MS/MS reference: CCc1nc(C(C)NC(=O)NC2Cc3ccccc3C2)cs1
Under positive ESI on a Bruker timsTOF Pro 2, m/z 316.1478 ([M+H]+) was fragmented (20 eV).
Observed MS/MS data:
134.0969 21
140.0534 999
157.0796 203
183.0592 93
